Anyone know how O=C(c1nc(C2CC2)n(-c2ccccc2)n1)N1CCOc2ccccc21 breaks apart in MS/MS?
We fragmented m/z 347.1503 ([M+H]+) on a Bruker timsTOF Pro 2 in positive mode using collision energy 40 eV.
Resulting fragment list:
strong (>30%): 212.0825
medium (5-30%): 77.0386 117.0450 145.0402
weak (<5%): 89.0386 162.0550
CCS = 185.6
